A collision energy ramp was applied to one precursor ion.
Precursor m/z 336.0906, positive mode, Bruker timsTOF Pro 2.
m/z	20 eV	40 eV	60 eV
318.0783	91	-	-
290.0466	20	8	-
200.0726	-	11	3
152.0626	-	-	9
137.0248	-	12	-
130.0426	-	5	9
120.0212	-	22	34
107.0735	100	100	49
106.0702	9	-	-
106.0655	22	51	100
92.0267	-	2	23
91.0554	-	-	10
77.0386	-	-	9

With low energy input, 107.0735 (C7H9N+) is the prominent product ion; with high energy input, 106.0655 (C7H8N+) is.
Question: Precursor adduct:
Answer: [M+H]+
Question: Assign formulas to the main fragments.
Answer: 318.0783 C16H16NO4S+, 290.0466 C14H12NO4S+, 120.0212 C7H4O2+, 107.0735 C7H9N+, 106.0655 C7H8N+, 92.0267 C6H4O+, 91.0554 C7H7+
Question: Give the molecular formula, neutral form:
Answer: C16H17NO5S
Question: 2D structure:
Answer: c1cc(NS(=O)(=O)c2ccc(OCC)c(C(=O)O)c2)ccc1C
